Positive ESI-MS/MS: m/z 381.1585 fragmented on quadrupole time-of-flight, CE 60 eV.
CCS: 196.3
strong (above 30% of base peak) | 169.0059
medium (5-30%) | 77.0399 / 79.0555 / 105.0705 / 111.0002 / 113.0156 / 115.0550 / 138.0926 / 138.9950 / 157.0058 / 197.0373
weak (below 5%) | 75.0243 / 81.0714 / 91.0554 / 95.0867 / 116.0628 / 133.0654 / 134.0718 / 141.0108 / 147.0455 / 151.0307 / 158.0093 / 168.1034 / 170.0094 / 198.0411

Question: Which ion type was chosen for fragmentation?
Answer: [M+H]+
Question: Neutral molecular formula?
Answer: C19H25ClN2O4
Question: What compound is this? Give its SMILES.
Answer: O=C(NCc1cc(Cl)c2c(c1)OCCCO2)N1CCC2(CCOCC2)C1
